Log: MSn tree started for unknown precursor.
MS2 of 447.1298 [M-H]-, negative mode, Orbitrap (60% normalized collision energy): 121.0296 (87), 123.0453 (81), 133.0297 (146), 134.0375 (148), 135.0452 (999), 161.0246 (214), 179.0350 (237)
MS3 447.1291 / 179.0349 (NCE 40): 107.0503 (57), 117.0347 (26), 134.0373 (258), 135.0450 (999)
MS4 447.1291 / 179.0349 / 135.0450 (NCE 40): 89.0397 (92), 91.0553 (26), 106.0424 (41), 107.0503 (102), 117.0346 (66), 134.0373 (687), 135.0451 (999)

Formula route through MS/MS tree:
C22H23O10-, minus C13H16O6 gives C9H7O4-, minus CO2 gives C8H7O2-
1. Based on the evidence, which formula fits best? C22H24O10
2. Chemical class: Organooxygen compounds / Carbohydrates and carbohydrate conjugates
3. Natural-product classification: Shikimates and Phenylpropanoids > Phenylpropanoids (C6-C3) > Cinnamic acids and derivatives
4. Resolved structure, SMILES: O=C(C=Cc1ccc(O)c(O)c1)OCc1ccccc1OC1OC(CO)C(O)C(O)C1O
5. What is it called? populoside
6. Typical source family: Salicaceae
